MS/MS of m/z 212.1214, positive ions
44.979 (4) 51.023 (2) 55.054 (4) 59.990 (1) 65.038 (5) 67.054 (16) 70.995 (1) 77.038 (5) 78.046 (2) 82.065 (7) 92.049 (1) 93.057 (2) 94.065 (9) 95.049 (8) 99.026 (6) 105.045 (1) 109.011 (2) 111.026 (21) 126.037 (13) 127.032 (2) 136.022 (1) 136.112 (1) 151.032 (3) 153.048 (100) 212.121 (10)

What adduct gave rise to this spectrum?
[M+H]+
State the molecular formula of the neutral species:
C10H17N3S
Predicted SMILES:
CCCNC1CCc2nc(N)sc2C1
Which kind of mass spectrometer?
Orbitrap ID-X, MSn scans merged into one pseudo-MS2
Energy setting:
merged NCE 20/30/40/60
